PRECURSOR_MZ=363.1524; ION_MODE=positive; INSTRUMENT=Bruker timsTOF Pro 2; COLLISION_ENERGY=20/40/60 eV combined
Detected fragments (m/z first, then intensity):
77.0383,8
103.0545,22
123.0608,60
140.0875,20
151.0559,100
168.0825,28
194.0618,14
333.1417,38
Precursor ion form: [M+H]+
Write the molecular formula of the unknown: C19H20F2N2O3
Best-matching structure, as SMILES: O=C(NCCc1ccccc1F)NCCc1cc(F)cc2c1OCOC2
